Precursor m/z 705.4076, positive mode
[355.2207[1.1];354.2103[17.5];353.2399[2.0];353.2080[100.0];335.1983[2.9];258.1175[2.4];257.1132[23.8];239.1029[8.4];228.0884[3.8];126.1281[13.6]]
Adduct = [2M+H]+
Formula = C18H28N2O5
Smiles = O=C(O)CC1CN(C(=O)C2CC(=O)N(C3CCCCCC3)C2)CCO1
Name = 2-[4-(1-cycloheptyl-5-oxopyrrolidine-3-carbonyl)morpholin-2-yl]acetic acid
Instrument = Bruker timsTOF Pro 2
Collision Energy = 40 eV
Ccs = 265.0
